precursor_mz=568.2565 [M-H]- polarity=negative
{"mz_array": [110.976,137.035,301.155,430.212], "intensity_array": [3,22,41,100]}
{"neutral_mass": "569.2638", "candidate_formulas": "C32H35N5O5 (-0.1 ppm), C19H40ClF4N9O2S (-2.2 ppm), C24H40Cl2F3N7O (+2.5 ppm); 186 CHNOPSFCl formulas within 5 ppm", "formula": "C32H35N5O5", "fragments": "430.212 C26H28N3O3-; 301.155 C17H21N2O3-; 137.035 C6H5N2O2-", "smiles": "COc1ccc(C2(CNC(=O)C(Cc3c[nH]c4ccccc34)NC(=O)Nc3ccc([N+](=O)[O-])cc3)CCCCC2)cc1", "name": "ML-18", "instrument": "Orbitrap ID-X", "collision_energy": "NCE 20%"}
